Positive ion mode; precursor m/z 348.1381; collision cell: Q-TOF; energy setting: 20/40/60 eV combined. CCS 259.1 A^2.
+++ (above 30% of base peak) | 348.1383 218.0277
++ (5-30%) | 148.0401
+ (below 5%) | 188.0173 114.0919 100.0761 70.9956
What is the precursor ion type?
[M+H]+
Formula:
C17H21N3O3S
Label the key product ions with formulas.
218.0277 C11H8NO2S+, 188.0173 C10H6NOS+
Putative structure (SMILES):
CN1CCOC(CNCc2csc(-c3ccc4c(c3)OCO4)n2)C1
